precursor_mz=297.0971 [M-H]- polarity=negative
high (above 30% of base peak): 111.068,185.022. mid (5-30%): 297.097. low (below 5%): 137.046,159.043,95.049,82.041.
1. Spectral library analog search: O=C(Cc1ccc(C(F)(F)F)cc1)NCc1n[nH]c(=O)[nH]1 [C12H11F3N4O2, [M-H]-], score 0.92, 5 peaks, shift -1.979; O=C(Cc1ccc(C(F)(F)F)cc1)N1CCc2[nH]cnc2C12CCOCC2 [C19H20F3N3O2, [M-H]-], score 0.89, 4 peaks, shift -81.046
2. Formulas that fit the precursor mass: C13H13F3N4O (+0.8 ppm), C10H23ClN4S2 (-3.0 ppm), C13H16F2N4S (-6.7 ppm); 38 CHNOPSFCl formulas within 10 ppm
3. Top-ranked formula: C13H13F3N4O
4. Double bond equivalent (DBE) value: 8
5. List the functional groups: amide, benzene ring, trifluoromethyl
6. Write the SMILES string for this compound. c1cc(CC(=O)NCc2n[nH]c(C)n2)cc(C(F)(F)F)c1
7. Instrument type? Bruker timsTOF Pro 2
8. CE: 20 eV
9. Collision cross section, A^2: 171.4
